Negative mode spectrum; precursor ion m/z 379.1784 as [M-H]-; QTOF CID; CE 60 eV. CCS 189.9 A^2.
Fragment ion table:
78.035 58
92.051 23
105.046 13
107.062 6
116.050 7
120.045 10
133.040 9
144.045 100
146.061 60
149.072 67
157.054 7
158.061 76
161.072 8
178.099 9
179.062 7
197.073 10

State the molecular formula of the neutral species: C21H24N4O3. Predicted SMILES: O=C(CCC1Cc2ccccc2NC1=O)NCCC(=O)NCc1ccncc1.
